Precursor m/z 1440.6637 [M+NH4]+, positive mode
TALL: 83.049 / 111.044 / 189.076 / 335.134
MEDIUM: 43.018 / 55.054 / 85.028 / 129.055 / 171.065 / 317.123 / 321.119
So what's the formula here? C66H102O33. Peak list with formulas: 189.076 C8H13O5+; 171.065 C8H11O4+; 129.055 C6H9O3+; 85.028 C4H5O2+; 83.049 C5H7O+; 55.054 C4H7+; 43.018 C2H3O+. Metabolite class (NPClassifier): Terpenoids; Triterpenoids. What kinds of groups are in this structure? carboxylic acid; ester; aldehyde; alcohol; glycoside. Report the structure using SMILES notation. CC(=O)OC1C(C)OC(OC(=O)C23CCC(C)(C)CC2C2=CCC4C5(C)CCC(OC6OC(C(=O)O)C(O)C(O)C6OC6OC(CO)C(O)C(O)C6O)C(C)(C=O)C5CCC4(C)C2(C)CC3O)C(OC2OC(C)C(OC3OCC(O)C(O)C3O)C(O)C2O)C1OC1OC(CO)C(O)C1O. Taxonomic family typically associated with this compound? Caryophyllaceae. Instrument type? Orbitrap ID-X, MSn scans merged into one pseudo-MS2. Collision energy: stepped or merged NCE 15/20/40/60.
